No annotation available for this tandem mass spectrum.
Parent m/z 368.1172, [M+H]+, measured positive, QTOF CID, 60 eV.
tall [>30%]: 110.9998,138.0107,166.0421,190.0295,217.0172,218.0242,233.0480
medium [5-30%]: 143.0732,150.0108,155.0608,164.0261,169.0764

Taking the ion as [M+H]+, the neutral mass is 368.1172 - 1.0073 = 367.1099 Da.
Formula: C20H18ClN3O2, +3.2 ppm, RDBE 13 (one of 108 candidates at 10 ppm).
Annotated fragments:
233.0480 C12H10ClN2O+, loss of C8H9NO
217.0172 C11H6ClN2O+, loss of C9H13NO
169.0764 C11H9N2+, loss of C9H10ClNO2
155.0608 C10H7N2+, loss of C10H12ClNO2
110.9998 C6H4Cl+, loss of C14H15N3O2
Which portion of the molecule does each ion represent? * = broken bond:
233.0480 *C(=O)c1cnn(-c2cccc(Cl)c2)c1CC
217.0172 *Cc1c(C(*)=O)cnn1-c1cccc(Cl)c1
169.0764 *c1cccc(-n2ncc(*)c2CC)c1
110.9998 *c1cccc(Cl)c1
Pretty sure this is n1(-c2cccc(Cl)c2)ncc(C(=O)Nc2ccc3c(c2)COC3)c1CC - formula checks out as C20H18ClN3O2.
